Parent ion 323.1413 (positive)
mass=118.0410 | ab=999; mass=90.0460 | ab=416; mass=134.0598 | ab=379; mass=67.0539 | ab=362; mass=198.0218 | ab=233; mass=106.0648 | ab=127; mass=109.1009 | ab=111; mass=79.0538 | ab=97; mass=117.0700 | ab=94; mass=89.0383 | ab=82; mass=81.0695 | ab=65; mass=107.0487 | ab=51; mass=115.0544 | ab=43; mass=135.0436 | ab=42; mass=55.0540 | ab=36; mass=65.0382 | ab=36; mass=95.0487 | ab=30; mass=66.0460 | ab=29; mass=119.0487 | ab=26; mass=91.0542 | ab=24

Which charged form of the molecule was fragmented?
[M+H]+
Which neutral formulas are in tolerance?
C9H16F6N6 (-0.1 ppm), C17H15FN6 (-0.6 ppm), C14H24FO5P (-1.6 ppm), C16H22N2O3S (-3.4 ppm); 24 CHNOPSFCl formulas within 5 ppm
Give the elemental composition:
C16H22N2O3S
Write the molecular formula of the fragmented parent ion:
C16H23N2O3S+
Peak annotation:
134.0598 C8H8NO+, 118.0410 C8H6O+, 90.0460 C7H6+
Candidate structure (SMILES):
c1(CS(N)(=O)=O)cccc(C(=O)NC2CC23CCCCC3)c1
Which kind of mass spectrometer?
Orbitrap ID-X
Energy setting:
NCE 60
